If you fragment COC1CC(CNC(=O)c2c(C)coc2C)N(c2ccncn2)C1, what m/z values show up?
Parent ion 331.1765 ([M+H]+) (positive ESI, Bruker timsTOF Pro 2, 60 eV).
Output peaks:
80.037|6
81.045|3
82.066|4
96.057|4
108.056|9
110.048|5
120.056|22
123.045|100
133.077|4
136.051|4
137.059|10
160.087|7
Ion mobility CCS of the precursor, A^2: 182.2
